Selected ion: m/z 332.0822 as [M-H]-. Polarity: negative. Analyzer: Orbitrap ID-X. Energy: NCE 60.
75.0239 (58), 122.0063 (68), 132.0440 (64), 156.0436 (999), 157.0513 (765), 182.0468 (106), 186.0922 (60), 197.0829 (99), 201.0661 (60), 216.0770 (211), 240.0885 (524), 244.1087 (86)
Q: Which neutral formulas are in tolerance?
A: C14H15N5O3S (-0.3 ppm), C15H21Cl2NO3 (-1.1 ppm), C9H16ClN9OS (+2.3 ppm), C9H15F4N5O2S (+3.7 ppm), C15H16N3O4P (+4.9 ppm); 35 CHNOPSFCl formulas within 5 ppm
Q: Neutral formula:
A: C14H15N5O3S
Q: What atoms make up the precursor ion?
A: C14H14N5O3S-
Q: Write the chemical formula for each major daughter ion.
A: 240.0885 C12H10N5O-, 197.0829 C11H9N4-, 186.0922 C12H12NO-, 182.0468 C9H4N5-, 157.0513 C8H5N4-
Q: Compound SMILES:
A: CC1(NC(=O)c2ccc3c(c2)S(=O)(=O)Nc2ncnn2-3)CCC1
